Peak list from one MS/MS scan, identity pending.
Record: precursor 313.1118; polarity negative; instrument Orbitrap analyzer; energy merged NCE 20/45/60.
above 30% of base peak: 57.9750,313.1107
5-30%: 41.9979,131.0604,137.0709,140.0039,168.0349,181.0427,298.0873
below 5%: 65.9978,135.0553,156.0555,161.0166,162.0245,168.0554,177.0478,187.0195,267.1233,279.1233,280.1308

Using [M-H]-, the arithmetic 313.1118 + 1.0073 gives 314.1191 Da for M.
Exam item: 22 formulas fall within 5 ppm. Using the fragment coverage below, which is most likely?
C15H20ClFN2O2 -2.1 ppm, 62%
C16H18N4OS -3.4 ppm, 100%
C9H23N4O4PS +4.2 ppm, 67%
The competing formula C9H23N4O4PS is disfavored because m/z 131.0604, explained by C16H18N4OS as C8H7N2-, is not a subformula ion of it.
Selected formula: C16H18N4OS (error -3.4 ppm, RDBE 10).
MS2 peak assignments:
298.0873 C15H14N4OS-, loss of a methyl radical (CH3)
181.0427 C8H9N2OS-, loss of C8H8N2
168.0349 C7H8N2OS-, loss of C9H9N2
140.0039 C5H4N2OS-, loss of C11H13N2
137.0709 C7H9N2O-, loss of C9H8N2S
131.0604 C8H7N2-, loss of C8H10N2OS
41.9979 CNO-, loss of C15H17N3S; cyanate
Matched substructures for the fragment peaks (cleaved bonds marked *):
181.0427 *CSc1nc(=O)cc(CCC)[nH]1
168.0349 *Sc1nc(=O)cc(CCC)[nH]1
137.0709 *c1nc(=O)cc(CCC)[nH]1
131.0604 *c1nc2ccccc2n1C
Answer: C16H18N4OS, CCCc1cc(=O)nc(SCc2nc3ccccc3n2C)[nH]1
